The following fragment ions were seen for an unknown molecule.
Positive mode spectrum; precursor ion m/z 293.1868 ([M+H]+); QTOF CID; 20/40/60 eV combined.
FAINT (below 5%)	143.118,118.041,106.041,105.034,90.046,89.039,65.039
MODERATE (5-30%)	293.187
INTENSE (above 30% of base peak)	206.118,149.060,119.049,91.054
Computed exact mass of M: 292.1787. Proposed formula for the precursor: C16H25N2O3+. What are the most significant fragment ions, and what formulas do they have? 206.118 C12H16NO2+, 149.060 C9H9O2+, 119.049 C8H7O+. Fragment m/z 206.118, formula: C12H16NO2+. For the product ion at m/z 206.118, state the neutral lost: C4H9NO. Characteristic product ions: 105.034 = benzoyl; 91.054 = benzyl/tropylium. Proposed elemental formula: C16H24N2O3. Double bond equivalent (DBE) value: 6. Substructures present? ester; amide; methoxy; tertiary amine; benzene ring. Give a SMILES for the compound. CCN(CC(=O)NC(C)C)Cc1cccc(C(=O)OC)c1. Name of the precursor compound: methyl 3-{[ethyl({[(propan-2-yl)carbamoyl]methyl})amino]methyl}benzoate.
